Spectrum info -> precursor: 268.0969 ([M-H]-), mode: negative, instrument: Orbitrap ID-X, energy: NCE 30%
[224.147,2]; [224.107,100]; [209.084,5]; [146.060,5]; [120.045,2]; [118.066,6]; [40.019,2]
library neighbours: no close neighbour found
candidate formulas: C11H16ClN5O (-0.6 ppm), C11H15F4NO2 (+1.1 ppm), C8H19N3O5S (-1.4 ppm), C16H15NO3 (-3.8 ppm), C7H17FN5O3P (-4.2 ppm); 12 CHNOPSFCl formulas within 5 ppm
formula: C16H15NO3
fragments: 224.107 C15H14NO-; 209.084 C14H11NO-; 146.060 C9H8NO-; 118.066 C8H8N-
groups: carboxylic acid, amide, benzene ring
smiles: CC(NC(=O)c1ccccc1C(=O)O)c1ccccc1
